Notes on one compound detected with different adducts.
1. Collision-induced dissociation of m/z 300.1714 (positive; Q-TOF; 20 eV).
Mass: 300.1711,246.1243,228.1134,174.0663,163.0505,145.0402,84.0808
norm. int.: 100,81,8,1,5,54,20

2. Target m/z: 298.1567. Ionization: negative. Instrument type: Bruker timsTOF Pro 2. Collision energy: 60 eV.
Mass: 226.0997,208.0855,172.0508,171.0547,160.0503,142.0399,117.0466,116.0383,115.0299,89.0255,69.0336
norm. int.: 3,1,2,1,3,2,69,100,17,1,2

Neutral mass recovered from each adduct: 299.1641 from 300.1714 as [M+H]+; 299.1640 from 298.1567 as [M-H]-.
- Composition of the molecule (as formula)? C17H21N3O2
- Give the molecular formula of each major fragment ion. from the [M+H]+ precursor, 246.1243 C13H16N3O2+; 228.1134 C13H14N3O+; 145.0402 C8H5N2O+; 84.0808 C5H10N+
- Proposed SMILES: O=C(c1cccc2[nH]cnc12)N1CCCC(OCC2CC2)C1
